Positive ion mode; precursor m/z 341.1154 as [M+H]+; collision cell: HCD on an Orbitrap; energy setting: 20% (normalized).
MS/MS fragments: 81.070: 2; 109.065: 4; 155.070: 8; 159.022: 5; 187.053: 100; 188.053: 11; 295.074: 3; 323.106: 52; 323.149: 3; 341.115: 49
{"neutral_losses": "H2O (water) to 323.106", "formula": "C15H20N2O5S", "smiles": "CCOC(=O)c1sc(NC(=O)C2CCCCC2C(=O)O)nc1C", "name": "2-({[5-(ethoxycarbonyl)-4-methyl-1,3-thiazol-2-yl]amino}carbonyl)cyclohexanecarboxylic acid"}
